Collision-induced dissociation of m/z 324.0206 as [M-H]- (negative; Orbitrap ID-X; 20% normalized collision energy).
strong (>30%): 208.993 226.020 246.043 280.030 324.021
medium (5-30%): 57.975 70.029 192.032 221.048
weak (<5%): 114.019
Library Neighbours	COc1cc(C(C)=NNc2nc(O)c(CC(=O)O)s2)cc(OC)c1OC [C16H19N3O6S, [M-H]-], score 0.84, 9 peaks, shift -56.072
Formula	C13H12ClN3O3S
Fragments	280.030 C12H11ClN3OS-; 246.043 C12H9ClN3O-; 226.020 C9H9ClN3S-; 208.993 C9H6ClN2S-; 192.032 C9H7ClN3-; 57.975 CNS-
Smiles	CC(=NNC1=NC(=O)C(CC(=O)O)S1)c1ccc(Cl)cc1
